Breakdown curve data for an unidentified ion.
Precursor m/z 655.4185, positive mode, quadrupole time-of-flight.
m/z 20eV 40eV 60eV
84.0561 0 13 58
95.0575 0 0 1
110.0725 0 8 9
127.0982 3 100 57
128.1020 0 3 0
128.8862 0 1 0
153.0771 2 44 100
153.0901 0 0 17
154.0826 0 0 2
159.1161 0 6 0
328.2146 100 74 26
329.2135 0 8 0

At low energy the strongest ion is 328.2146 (C18H26N5O+), but at high energy 153.0771 (C6H9N4O+) outgrows it.
{"adduct": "[2M+H]+", "fragments": "328.2146 C18H26N5O+, 153.0771 C6H9N4O+, 127.0982 C5H11N4+, 84.0561 C3H6N3+", "formula": "C18H25N5O", "smiles": "CC(NC(=O)NC1CCC(c2ccccc2)CC1)c1nncn1C"}
